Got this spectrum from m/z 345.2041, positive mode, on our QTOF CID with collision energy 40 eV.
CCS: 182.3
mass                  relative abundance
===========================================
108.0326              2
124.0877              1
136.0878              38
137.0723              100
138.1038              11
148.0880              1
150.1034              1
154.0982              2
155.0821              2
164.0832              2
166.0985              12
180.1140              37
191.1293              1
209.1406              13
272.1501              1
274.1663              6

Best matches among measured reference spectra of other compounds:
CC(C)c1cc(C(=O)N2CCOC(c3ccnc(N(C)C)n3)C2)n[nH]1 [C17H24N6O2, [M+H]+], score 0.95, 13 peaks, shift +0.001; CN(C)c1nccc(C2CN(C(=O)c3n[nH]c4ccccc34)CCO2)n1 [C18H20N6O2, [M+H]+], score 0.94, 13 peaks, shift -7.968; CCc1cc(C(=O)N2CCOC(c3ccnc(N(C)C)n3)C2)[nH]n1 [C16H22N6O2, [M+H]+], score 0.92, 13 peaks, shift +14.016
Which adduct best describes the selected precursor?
[M+H]+
Formula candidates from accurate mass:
C17H24N6O2 (+2.2 ppm), C11H26F2N6O4 (-4.5 ppm), C12H25ClN10 (+4.7 ppm); 38 CHNOPSFCl formulas within 10 ppm
Formula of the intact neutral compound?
C17H24N6O2
What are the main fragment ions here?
209.1406 C10H17N4O+; 180.1140 C9H14N3O+; 166.0985 C8H12N3O+; 137.0723 C7H9N2O+; 136.0878 C7H10N3+
Functional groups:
amide; morpholine; pyrazole; pyrimidine
What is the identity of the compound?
N,N-dimethyl-4-[4-(3-propyl-1H-pyrazole-5-carbonyl)morpholin-2-yl]pyrimidin-2-amine
Structure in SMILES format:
CCCc1cc(C(=O)N2CCOC(c3ccnc(N(C)C)n3)C2)[nH]n1
